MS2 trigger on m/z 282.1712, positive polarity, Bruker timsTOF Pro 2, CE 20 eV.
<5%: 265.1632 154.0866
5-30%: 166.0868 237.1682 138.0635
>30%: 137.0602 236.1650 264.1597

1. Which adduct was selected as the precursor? [M+H]+
2. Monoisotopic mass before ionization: 281.1627
3. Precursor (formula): C15H24NO4+
4. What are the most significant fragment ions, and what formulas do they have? 264.1597 C15H22NO3+; 236.1650 C14H22NO2+; 166.0868 C9H12NO2+; 137.0602 C8H9O2+
5. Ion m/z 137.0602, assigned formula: C8H9O2+
6. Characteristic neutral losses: H2O (water) to 264.1597; CH2O2 (formic acid (or H2O + CO)) to 236.1650
7. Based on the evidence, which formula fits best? C15H23NO4
8. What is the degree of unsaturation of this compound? 5
9. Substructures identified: carboxylic acid, amide, furan
10. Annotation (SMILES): CCc1cc(C)c(C(=O)NCC(CC)(CC)C(=O)O)o1
